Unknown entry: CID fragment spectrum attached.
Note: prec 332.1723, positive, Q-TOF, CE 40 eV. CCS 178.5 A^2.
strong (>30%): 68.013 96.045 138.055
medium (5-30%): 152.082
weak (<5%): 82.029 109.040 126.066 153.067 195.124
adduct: [M+H]+
formula: C16H21N5O3
smiles: CCc1noc(C)c1C(=O)N1CCN(c2nccc(OC)n2)CC1
